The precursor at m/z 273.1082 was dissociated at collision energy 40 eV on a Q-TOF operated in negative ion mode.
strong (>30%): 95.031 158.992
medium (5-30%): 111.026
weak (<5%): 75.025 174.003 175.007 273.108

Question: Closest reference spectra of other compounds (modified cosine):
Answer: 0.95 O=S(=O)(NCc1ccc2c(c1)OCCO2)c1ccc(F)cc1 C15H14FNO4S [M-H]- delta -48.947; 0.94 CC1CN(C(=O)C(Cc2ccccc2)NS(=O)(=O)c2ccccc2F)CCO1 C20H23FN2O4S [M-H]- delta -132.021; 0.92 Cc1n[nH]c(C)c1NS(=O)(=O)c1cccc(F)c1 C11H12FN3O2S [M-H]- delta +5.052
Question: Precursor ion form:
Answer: [M-H]-
Question: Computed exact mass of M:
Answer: 274.1151
Question: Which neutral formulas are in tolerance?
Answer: C12H19FN2O2S (+1.3 ppm), C9H20F2N2O3S (-2.9 ppm), C7H14F4N6O (-3.8 ppm), C9H17F3N2O4 (+5.2 ppm), C14H20ClFO2 (+6.9 ppm); 24 CHNOPSFCl formulas within 10 ppm
Question: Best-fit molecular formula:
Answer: C12H19FN2O2S
Question: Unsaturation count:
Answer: 4
Question: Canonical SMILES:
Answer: CCC(N)(CC)CNS(=O)(=O)c1cccc(F)c1
